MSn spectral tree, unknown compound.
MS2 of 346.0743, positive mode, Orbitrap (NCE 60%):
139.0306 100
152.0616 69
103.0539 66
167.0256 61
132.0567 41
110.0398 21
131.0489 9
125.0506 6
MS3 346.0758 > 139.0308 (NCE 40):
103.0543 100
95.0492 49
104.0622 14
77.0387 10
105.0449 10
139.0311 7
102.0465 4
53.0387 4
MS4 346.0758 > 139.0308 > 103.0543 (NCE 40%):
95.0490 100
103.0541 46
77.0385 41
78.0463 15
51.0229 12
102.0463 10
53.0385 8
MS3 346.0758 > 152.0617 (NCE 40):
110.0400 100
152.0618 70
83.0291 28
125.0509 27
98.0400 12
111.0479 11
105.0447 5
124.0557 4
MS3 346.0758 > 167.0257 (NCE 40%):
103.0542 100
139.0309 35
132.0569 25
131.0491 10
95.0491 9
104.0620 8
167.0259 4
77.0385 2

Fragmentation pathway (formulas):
C17H14ClFN3O2+ -(C9H6FN3O2)-> C8H8Cl+ -(ClH)-> C8H7+
C17H14ClFN3O2+ -(C10H7ClO2)-> C7H7FN3+
C17H14ClFN3O2+ -(C8H6FN3O)-> C9H8ClO+
ADDUCT: [M+H]+
FORMULA: C17H13ClFN3O2
SMILES: O=C(Nc1n[nH]c2ccc(F)cc12)C1CCOc2ccc(Cl)cc21
